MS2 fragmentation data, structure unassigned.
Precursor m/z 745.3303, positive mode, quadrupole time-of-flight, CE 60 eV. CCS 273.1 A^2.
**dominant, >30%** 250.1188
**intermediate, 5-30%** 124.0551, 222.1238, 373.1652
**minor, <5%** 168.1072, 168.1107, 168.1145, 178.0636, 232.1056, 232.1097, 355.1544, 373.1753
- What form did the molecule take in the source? [2M+H]+
- Candidate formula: C19H21FN4O3
- Structure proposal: O=C(Nc1cc(C2CCOCC2)[nH]n1)C1CC(=O)N(c2ccc(F)cc2)C1
